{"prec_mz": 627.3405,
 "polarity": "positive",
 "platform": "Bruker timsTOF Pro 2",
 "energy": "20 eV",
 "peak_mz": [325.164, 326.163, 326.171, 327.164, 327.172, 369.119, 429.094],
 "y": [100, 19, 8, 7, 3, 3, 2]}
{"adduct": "[2M+Na]+", "formula": "C16H22N4O2", "fragments": "325.164 C16H22N4NaO2+"}
